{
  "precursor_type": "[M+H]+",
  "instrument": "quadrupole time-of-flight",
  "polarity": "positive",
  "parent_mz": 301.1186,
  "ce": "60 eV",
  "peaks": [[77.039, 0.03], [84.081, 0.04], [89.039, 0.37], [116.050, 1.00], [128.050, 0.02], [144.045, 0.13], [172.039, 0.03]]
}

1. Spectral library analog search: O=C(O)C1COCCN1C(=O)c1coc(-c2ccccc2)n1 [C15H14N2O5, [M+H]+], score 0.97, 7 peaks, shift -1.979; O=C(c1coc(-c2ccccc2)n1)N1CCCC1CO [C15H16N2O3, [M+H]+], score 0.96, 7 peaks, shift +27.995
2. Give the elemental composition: C16H16N2O4
3. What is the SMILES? O=C(O)C1CCCCN1C(=O)c1coc(-c2ccccc2)n1
